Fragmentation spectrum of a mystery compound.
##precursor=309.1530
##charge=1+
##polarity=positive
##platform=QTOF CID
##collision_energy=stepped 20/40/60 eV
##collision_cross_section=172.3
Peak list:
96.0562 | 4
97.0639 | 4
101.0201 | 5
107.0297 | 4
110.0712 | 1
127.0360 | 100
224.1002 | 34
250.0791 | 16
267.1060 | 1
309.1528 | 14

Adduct [M+H]+ -> M = 309.1530 - 1.0073 = 308.1457 Da
Of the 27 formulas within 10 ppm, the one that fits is C15H18F2N4O (+2.8 ppm, RDBE 8).
Going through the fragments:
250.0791 C12H10F2N3O+, loss of C3H9N
224.1002 C11H12F2N3+, loss of C4H7NO
127.0360 C7H5F2+, loss of C8H14N4O
107.0297 C7H4F+, loss of C8H15FN4O
Assign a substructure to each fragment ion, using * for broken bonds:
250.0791 *C(=O)Nc1c(C)cnn1Cc1cc(F)ccc1F
224.1002 *Nc1c(C)cnn1Cc1cc(F)ccc1F
127.0360 *Cc1cc(F)ccc1F
Structure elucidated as Cc1cnn(Cc2cc(F)ccc2F)c1NC(=O)NC(C)C; its formula is C15H18F2N4O.
